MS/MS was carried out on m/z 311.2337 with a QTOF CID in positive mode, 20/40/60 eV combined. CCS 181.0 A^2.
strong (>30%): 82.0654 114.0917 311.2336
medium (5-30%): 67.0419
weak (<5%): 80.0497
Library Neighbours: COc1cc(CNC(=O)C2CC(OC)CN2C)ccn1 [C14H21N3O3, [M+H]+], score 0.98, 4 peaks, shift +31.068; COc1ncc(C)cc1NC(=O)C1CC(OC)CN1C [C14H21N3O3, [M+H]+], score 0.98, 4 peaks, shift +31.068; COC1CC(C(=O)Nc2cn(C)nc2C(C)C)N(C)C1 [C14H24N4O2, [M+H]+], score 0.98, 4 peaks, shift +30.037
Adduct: [M+H]+
Neutral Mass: 310.2256
Formula: C17H30N2O3
Precursor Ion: C17H31N2O3+
Smiles: COC1CC(C(=O)N2CCC(OC3CCCC3)CC2)N(C)C1
Name: 4-(cyclopentyloxy)-1-[(2S,4S)-4-methoxy-1-methylpyrrolidine-2-carbonyl]piperidine
